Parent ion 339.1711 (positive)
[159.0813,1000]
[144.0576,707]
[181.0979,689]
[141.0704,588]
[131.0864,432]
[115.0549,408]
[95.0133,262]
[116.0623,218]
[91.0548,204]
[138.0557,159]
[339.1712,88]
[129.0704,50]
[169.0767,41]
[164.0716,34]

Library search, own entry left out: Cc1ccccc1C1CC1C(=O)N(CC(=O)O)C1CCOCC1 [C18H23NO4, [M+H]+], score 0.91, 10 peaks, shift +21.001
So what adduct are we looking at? [M+H]+
Computed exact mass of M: 338.1630
Formula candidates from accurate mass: C20H22N2O3 (+2.3 ppm), C18H27O4P (-2.6 ppm), C14H24F2N2O5 (-4.4 ppm), C15H22F4N2O2 (+6.2 ppm); 45 CHNOPSFCl formulas within 10 ppm
Chemical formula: C20H22N2O3
Inferred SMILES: Cc1ccccc1C1CC1C(=O)N1CCN(C(=O)c2ccco2)CC1
Instrument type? Bruker timsTOF Pro 2
Which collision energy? 20/40/60 eV combined
CCS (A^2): 185.2
